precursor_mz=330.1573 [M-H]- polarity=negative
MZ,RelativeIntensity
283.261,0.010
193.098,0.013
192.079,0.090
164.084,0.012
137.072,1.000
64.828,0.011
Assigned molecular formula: C16H21N5O3
Substructure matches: urea, pyridine, pyrrolidine
Best-matching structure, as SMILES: Cc1conc1NC(=O)N1CCC(Oc2cccnc2N(C)C)C1
Which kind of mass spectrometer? Bruker timsTOF Pro 2
Which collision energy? 20/40/60 eV combined
CCS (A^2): 185.0
